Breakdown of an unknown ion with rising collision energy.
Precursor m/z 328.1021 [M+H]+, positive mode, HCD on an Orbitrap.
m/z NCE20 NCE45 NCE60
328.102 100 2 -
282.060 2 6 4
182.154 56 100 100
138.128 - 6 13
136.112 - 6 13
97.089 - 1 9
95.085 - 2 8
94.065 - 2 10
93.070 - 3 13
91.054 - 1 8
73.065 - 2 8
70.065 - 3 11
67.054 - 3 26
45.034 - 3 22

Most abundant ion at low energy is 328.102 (C14H23BrN3O+); at high energy it is 182.154 (C11H20NO+).
MolecularFormula: C14H22BrN3O. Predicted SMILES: C12CCC(CC(n3cc(Br)cn3)C1)N2CCOCC.
